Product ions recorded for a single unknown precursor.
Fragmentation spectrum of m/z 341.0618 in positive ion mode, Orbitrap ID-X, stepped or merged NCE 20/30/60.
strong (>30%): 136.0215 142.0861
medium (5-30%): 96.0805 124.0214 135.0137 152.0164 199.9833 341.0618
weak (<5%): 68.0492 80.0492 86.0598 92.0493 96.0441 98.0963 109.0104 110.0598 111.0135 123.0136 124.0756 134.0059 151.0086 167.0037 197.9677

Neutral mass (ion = [M+H]+): 341.0618 - 1.0073 = 340.0545 Da.
Exam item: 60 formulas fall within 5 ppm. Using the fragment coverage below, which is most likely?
C9H17ClN6O2S2 +0.7 ppm, 98%
C11H14F2N2O6S +1.4 ppm, 93%
C14H16N2O4S2 -1.8 ppm, 100%
The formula C14H16N2O4S2 best accounts for the observed fragments, at -1.8 ppm and RDBE 8.
Fragment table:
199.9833 C7H6NO2S2+, loss of C7H11NO2
142.0861 C7H12NO2+, loss of C7H5NO2S2
136.0215 C7H6NS+, loss of C7H11NO4S
135.0137 C7H5NS+, loss of C7H12NO4S
96.0805 C6H10N+, loss of C8H7NO4S2
86.0598 C4H8NO+, loss of C10H9NO3S2
Compound: 2-ethyl-1-{thieno[3,2-b]pyridine-6-sulfonyl}pyrrolidine-3-carboxylic acid. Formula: C14H16N2O4S2. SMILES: CCC1C(C(=O)O)CCN1S(=O)(=O)c1cnc2ccsc2c1.
